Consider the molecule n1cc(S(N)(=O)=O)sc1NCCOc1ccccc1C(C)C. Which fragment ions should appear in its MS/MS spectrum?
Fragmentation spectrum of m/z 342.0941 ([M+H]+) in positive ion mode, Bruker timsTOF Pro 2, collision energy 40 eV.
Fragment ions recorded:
mz: [98.007,125.018,126.025,127.033,178.982,178.995,206.006]
I: [5,9,11,4,4,10,100]
